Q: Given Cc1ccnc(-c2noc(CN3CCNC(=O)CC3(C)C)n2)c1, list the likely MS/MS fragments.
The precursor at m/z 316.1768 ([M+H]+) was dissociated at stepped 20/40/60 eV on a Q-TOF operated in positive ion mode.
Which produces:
strong (>30%): 126.0918 155.1183
medium (5-30%): 83.0496 99.0558 316.1771
weak (<5%): 82.0657 113.1077 137.1077 138.0914 231.1243
Ion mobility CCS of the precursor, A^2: 169.6
